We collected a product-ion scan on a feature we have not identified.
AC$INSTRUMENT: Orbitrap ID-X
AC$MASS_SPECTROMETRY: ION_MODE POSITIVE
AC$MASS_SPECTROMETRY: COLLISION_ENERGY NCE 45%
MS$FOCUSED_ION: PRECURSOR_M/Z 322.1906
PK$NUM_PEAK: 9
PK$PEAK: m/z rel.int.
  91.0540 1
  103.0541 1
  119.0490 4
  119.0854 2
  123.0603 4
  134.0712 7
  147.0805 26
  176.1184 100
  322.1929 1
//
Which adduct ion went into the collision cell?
[M+H]+
Exact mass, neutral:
321.1841
Parent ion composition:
C20H24N3O+
Identify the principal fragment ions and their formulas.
176.1184 C10H14N3+, 147.0805 C10H11O+, 134.0712 C7H8N3+, 119.0490 C8H7O+
What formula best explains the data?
C20H23N3O
Give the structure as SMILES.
C=CCc1cccc(CNc2nc3ccccc3n2CCC)c1O
